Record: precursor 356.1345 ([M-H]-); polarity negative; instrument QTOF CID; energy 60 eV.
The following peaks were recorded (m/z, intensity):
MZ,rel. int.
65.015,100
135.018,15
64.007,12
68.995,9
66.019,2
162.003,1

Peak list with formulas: 135.018 C4H2F3N2-; 68.995 CF3-; 64.007 C3N2-. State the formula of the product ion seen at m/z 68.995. CF3-. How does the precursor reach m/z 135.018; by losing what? C11H15N3O2. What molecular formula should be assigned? C15H18F3N5O2. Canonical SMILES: Cn1nccc1C1OCCCC1CNC(=O)c1cc(C(F)(F)F)n[nH]1.
